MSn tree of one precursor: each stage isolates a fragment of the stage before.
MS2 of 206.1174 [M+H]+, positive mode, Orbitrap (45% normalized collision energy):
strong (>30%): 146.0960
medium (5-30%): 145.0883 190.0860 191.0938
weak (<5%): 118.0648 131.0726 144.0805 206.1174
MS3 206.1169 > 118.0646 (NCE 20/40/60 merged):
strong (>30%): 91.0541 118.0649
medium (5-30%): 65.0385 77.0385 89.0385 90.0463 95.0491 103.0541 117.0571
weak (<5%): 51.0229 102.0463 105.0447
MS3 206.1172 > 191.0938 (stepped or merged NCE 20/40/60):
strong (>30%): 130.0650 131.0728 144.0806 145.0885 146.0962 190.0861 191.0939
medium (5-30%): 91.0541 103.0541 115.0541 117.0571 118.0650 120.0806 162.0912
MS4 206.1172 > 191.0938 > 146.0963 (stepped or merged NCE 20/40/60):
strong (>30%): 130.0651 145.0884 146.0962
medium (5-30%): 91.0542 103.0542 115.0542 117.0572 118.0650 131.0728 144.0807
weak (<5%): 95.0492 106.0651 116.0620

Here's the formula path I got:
C12H16NO2+ -(C4H8O2)-> C8H8N+
C12H16NO2+ -(CH3)-> C11H13NO2+ -(CHO2)-> C10H12N+
{"formula": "C12H15NO2", "smiles": "CN(C)c1ccc(C2(C(=O)O)CC2)cc1"}
